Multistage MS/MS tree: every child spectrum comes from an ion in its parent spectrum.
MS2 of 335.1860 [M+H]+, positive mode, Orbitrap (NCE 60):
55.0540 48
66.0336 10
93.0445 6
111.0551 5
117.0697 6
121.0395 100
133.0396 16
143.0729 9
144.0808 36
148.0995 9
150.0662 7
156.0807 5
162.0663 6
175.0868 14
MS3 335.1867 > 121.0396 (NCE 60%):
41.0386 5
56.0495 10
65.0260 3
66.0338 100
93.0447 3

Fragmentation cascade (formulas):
C20H23N4O+ -(C14H18N2)-> C6H5N2O+
Molecular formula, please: C20H22N4O. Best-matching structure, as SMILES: O=C(NCCc1c[nH]c2ccccc12)c1ccc(NCC2CC2)nc1.
